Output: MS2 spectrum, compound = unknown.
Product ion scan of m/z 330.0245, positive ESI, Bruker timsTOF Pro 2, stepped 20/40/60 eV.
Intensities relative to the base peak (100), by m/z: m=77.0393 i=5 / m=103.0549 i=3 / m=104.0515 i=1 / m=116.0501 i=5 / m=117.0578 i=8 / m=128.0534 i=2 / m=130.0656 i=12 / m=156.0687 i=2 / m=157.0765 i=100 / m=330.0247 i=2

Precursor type [M+H]+; M(neutral) = 330.0245 - 1.0073 = 329.0172 Da.
Allowing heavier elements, C15H12BrN3O fits at +2.6 ppm (RDBE 11).
Breaking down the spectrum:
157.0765 C10H9N2+, loss of C5H4BrNO
77.0393 C6H5+, loss of C9H8BrN3O; phenyl
Which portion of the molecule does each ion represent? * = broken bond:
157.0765 *Cc1ccn(-c2ccccc2)n1
77.0393 *c1ccccc1
Formula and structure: C15H12BrN3O; O=c1ccc(Br)cn1Cc1ccn(-c2ccccc2)n1
